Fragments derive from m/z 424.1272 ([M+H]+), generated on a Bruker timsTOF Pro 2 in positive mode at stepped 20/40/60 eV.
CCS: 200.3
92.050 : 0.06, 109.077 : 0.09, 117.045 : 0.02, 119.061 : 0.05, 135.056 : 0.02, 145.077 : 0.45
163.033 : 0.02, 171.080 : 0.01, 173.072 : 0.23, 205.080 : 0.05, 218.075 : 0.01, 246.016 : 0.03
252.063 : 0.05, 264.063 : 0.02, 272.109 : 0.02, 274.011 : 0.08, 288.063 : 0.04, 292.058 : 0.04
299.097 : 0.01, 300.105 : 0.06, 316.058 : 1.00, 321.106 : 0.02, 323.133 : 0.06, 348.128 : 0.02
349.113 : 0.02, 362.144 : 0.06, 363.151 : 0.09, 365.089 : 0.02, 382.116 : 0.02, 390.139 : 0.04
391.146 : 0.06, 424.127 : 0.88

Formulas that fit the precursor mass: C10H24ClF2N9OS2 (-0.6 ppm), C23H16F3N3O2 (+1.1 ppm), C21H21N5OS2 (+2.8 ppm), C15H26ClN5O3S2 (+8.0 ppm), C13H28ClFN3O5PS (+9.3 ppm); 202 CHNOPSFCl formulas within 10 ppm. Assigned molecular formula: C21H21N5OS2. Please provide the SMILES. Cc1cccc2nc(CSc3nc(N)c4c5c(sc4n3)CC(C)CC5)cc(=O)n12.
